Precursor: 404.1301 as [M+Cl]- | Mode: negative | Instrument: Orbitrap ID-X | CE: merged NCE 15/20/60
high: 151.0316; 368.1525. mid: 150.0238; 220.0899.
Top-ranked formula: C19H20FN5O2. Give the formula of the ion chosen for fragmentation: C19H20ClFN5O2-. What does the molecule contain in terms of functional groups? amide, benzene ring, pyrrolidine, pyrazole, aryl fluoride. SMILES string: O=C(c1n[nH]c2c1CCCC2)N1CCC(Nc2nc3c(F)cccc3o2)C1.
